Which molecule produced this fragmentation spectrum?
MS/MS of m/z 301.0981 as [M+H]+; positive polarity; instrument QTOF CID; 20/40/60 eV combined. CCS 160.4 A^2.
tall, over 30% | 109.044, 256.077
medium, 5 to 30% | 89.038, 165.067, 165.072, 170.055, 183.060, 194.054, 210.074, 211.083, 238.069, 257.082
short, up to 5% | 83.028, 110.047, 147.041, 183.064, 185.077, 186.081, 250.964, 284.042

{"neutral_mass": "300.0910", "precursor_ion": "C16H14FN2O3+", "fragments": "109.044 C7H6F+; 89.038 C7H5+", "formula": "C16H13FN2O3", "name": "N-[(4-fluorophenyl)methyl]-2-(2-oxo-2,3-dihydro-1,3-benzoxazol-3-yl)acetamide", "smiles": "O=C(Cn1c(=O)oc2ccccc21)NCc1ccc(F)cc1"}
